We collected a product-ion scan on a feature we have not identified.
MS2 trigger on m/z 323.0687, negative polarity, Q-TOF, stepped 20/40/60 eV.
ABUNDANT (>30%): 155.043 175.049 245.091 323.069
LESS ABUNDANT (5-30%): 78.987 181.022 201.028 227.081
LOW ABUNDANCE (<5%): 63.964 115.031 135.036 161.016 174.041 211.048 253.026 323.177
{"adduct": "[M-H]-", "formula": "C12H15F3N2O3S", "groups": "amide, aniline nitrogen, sulfonamide, benzene ring, trifluoromethyl", "smiles": "CC(C)C(=O)Nc1cc(C(F)(F)F)ccc1NS(C)(=O)=O"}
